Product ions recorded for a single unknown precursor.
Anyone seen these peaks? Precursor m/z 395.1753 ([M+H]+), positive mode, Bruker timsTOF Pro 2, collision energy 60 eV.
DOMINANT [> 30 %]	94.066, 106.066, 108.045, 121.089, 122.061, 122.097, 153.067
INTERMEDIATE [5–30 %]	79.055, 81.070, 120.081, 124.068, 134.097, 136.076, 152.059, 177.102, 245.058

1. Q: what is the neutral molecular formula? C18H26N4O4S
2. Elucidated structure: CNC(=O)C1CCS(=O)(=O)C12CN(C(=O)NCC(C)(C)c1ccncc1)C2
